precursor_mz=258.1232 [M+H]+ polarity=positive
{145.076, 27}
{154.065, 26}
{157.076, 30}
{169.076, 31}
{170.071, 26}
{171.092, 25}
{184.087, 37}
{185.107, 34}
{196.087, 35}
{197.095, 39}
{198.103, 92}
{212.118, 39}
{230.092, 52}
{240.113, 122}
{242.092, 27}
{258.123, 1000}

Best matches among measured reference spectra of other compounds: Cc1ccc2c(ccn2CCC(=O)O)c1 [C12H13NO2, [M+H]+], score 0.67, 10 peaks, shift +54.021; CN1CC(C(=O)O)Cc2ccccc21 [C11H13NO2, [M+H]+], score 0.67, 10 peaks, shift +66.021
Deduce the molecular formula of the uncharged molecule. C14H15N3O2
Precursor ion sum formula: C14H16N3O2+
Inferred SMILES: Cn1nc(C2CC2)c2c(C(=O)O)cc(C3CC3)nc21
Instrument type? Orbitrap ID-X
CE: merged NCE 20/45/60
